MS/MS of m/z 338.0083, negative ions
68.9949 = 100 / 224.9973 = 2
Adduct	[M-H]-
Neutral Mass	339.0153
Candidate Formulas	C8H13F3NO6PS (+0.7 ppm), C13H7F6NOS (+1.0 ppm), C9H7F2N3O9 (+1.6 ppm), C12H12ClF2NO4S (+3.6 ppm); 59 CHNOPSFCl formulas within 5 ppm
Formula	C13H7F6NOS
Precursor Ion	C13H6F6NOS-
Groups	amide; benzene ring; thiophene; trifluoromethyl
Smiles	O=C(Nc1ccc(-c2ccccc2C(F)(F)F)s1)C(F)(F)F
Instrument	Orbitrap ID-X
Collision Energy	NCE 45
